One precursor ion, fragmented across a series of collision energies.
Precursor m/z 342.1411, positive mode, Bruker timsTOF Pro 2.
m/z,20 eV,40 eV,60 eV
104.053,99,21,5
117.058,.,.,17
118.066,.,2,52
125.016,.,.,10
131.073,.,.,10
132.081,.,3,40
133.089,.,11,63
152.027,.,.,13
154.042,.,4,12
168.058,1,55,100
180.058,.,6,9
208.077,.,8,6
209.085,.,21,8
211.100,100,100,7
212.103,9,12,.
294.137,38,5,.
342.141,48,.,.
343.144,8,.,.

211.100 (C11H16ClN2+) dominates at low energy and 168.058 (C9H11ClN+) at high energy.
adduct: [M+H]+
fragments: 294.137 C15H21ClN3O+, 211.100 C11H16ClN2+, 209.085 C11H14ClN2+, 168.058 C9H11ClN+, 154.042 C8H9ClN+, 133.089 C9H11N+, 132.081 C9H10N+, 131.073 C9H9N+
formula: C16H24ClN3OS
smiles: CSCCC(N)C(=O)N1CCN(c2cc(Cl)ccc2C)CC1
